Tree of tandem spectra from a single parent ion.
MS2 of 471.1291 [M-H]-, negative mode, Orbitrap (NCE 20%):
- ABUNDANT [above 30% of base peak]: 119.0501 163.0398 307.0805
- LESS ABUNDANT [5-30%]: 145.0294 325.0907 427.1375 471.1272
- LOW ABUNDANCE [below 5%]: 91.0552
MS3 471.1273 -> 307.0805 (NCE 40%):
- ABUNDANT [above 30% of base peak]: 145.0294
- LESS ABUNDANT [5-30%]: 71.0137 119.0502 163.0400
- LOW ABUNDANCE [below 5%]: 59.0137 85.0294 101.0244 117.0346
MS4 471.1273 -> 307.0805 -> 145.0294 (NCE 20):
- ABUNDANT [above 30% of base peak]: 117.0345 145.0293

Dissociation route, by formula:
C24H23O10- -(C9H8O3)-> C15H15O7- -(C6H10O5)-> C9H5O2-
1. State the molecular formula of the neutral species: C24H24O10
2. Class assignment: Fatty Acyls / Fatty acyl glycosides
3. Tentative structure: C(=CC(=O)OCC1OC(OC(=Cc2ccccc2)C(=O)O)C(O)C(O)C1O)c1ccc(O)cc1
